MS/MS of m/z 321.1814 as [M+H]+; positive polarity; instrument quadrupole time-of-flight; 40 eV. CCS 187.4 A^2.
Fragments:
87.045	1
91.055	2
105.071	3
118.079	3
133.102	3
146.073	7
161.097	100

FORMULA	C17H24N2O4
SMILES	CC(=O)OCCNC(=O)CNC(=O)c1ccc(C(C)(C)C)cc1
NAME	2-{2-[(4-tert-butylphenyl)formamido]acetamido}ethyl acetate
